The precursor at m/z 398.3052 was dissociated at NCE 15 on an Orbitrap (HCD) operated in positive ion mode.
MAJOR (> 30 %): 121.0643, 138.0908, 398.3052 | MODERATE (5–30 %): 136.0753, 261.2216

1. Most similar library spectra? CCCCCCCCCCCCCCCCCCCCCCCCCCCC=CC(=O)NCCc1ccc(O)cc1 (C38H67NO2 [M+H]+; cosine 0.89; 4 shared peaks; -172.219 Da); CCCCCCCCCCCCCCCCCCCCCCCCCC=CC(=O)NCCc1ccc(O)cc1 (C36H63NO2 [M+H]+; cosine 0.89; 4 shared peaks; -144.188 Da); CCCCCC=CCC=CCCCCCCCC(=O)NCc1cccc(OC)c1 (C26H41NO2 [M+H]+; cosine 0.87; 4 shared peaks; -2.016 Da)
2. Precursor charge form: [M+H]+
3. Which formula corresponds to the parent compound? C26H39NO2
4. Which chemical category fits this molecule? Benzenoids / Phenol ethers
5. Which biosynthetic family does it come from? Fatty acids; Fatty amides; N-acyl amines
6. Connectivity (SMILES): CCC=CCC=CCC=CCCCCCCCC(=O)NCc1cccc(OC)c1
7. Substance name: FZ9FWW7N2Q
